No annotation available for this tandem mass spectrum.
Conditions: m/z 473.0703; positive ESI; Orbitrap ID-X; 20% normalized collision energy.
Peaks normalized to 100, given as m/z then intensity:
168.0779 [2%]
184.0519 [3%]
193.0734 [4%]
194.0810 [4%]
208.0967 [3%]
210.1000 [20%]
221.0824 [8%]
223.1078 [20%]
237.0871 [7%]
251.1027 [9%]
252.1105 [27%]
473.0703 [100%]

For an [M+H]+ ion, the uncharged species has mass 473.0703 - 1.0073 = 472.0630 Da.
Allowing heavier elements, C22H21BrN2O5 fits at -0.8 ppm (RDBE 13).
Going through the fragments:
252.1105 C12H16N2O4+, loss of C10H6BrO
251.1027 C12H15N2O4+, loss of C10H7BrO
237.0871 C11H13N2O4+, loss of C11H9BrO
223.1078 C11H15N2O3+, loss of C11H7BrO2
210.1000 C10H14N2O3+, loss of C12H8BrO2
The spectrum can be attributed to 2-[(1-bromo-2-naphthyl)oxy]-N'-(2,4,5-trimethoxybenzylidene)acetohydrazide, C22H21BrN2O5, COc1cc(OC)c(OC)cc1C=NNC(=O)COc1ccc2ccccc2c1Br.
